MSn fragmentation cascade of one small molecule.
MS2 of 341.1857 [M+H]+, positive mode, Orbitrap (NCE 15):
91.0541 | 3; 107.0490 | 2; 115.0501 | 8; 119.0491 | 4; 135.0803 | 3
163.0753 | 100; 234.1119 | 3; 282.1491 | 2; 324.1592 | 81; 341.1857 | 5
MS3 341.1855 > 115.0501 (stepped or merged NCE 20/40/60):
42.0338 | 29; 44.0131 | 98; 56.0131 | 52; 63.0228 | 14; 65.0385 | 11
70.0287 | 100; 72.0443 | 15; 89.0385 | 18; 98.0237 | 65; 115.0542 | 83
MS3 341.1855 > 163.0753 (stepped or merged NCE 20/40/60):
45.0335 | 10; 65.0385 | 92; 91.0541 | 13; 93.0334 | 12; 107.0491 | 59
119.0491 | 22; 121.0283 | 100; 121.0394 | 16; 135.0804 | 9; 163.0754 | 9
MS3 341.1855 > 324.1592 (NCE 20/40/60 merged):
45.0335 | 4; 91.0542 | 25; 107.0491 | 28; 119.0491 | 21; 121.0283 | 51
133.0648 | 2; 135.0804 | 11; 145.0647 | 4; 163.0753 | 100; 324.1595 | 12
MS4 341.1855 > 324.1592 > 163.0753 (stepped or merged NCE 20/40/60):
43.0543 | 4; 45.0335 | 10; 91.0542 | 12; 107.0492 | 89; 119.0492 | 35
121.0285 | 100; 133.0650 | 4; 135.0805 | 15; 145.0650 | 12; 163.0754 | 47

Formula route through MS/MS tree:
C20H25N2O3+ -(C16H18O)-> C4H7N2O2+
C20H25N2O3+ -(C10H14N2O)-> C10H11O2+
C20H25N2O3+ -(H3N)-> C20H22NO3+ -(C10H11NO)-> C10H11O2+
Formula	C20H24N2O3
Smiles	CCCOc1ccccc1C(=O)N(CCC(N)=O)Cc1ccccc1
